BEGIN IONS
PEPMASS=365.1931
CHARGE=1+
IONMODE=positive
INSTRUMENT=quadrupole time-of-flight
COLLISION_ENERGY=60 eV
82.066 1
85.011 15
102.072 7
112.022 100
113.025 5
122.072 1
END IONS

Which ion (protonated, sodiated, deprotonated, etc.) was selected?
[M+H]+
Provide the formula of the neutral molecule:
C17H25FN6S
2D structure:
Cc1ncsc1CN1CC(F)CC1CN(C)Cc1nc(C2CC2)n[nH]1
